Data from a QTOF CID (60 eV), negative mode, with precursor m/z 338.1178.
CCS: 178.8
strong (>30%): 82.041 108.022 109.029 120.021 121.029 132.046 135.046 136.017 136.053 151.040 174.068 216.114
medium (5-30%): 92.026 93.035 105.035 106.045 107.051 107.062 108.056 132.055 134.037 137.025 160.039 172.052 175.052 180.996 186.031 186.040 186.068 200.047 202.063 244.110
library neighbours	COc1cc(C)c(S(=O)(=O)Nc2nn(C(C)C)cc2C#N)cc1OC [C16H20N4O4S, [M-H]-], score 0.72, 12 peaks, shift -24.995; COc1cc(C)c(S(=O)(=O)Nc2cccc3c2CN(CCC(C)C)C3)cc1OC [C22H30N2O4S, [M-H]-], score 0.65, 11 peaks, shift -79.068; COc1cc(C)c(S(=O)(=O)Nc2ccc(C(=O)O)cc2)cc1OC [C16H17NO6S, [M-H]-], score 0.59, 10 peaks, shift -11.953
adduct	[M-H]-
neutral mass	339.1253
candidate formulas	C15H21N3O4S (-0.6 ppm), C16H22NO5P (+4.5 ppm), C12H23Cl2N5O2 (+6.5 ppm); 62 CHNOPSFCl formulas within 10 ppm
formula	C15H21N3O4S
smiles	COc1cc(C)c(S(=O)(=O)Nc2ccnn2C(C)C)cc1OC
